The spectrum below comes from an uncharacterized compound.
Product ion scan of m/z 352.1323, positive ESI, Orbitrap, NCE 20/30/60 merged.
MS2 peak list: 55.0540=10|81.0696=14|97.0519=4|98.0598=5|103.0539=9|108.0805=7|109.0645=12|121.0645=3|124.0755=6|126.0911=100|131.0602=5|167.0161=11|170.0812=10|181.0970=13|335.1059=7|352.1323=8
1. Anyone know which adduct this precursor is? [M+H]+
2. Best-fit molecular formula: C16H21N3O4S
3. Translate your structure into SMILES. CCC1=C(C)CN(C(=O)NCCc2ccc(S(N)(=O)=O)cc2)C1=O
